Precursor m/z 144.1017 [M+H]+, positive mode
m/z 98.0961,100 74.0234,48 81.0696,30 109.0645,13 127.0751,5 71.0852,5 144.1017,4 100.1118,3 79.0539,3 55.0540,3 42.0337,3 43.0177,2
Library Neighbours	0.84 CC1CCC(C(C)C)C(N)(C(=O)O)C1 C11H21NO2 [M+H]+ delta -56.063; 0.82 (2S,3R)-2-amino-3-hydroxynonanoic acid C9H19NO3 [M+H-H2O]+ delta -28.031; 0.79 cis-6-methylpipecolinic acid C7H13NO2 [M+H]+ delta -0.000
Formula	C7H13NO2
Fragments	127.0751 C7H11O2+, 109.0645 C7H9O+, 100.1118 C6H14N+, 98.0961 C6H12N+, 81.0696 C6H9+, 79.0539 C6H7+, 74.0234 C2H4NO2+, 71.0852 C5H11+
Smiles	C1CC1C(C)C(N)C(=O)O
Name	C7H13NO2
Reported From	Amanita castanopsidis
Instrument	Orbitrap ID-X
Collision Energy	20% (normalized)
